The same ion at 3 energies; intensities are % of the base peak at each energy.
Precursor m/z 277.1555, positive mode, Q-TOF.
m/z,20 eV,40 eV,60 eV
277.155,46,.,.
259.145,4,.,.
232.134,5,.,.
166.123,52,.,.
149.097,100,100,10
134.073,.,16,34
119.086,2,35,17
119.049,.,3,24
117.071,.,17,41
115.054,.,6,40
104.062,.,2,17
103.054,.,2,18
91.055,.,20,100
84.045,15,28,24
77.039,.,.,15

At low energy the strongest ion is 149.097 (C10H13O+), but at high energy 91.055 (C7H7+) outgrows it.
Adduct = [M+H]+
Formula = C15H20N2O3
Smiles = COc1cc(CCNC(=O)C2CCC(=O)N2)ccc1C
